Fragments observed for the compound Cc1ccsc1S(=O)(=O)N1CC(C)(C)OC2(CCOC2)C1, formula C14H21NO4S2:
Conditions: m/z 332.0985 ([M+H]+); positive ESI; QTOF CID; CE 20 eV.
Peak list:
- DOMINANT, >30%: 171.1257 [C9H17NO2+]
- INTERMEDIATE, 5-30%: 84.0804 [C5H10N+], 144.9775 [C5H5OS2+], 170.1175 [C9H16NO2+], 246.0605 [C10H16NO2S2+], 332.0989 [C14H22NO4S2+]
- MINOR, <5%: 83.0489 [C5H7O+], 85.0646 [C5H9O+], 100.0763 [C5H10NO+], 111.0274, 153.1148 [C9H15NO+], 160.9725 [C5H5O2S2+], 180.0850, 268.1366, 314.0882 [C14H20NO3S2+]
Ion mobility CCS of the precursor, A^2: 172.0
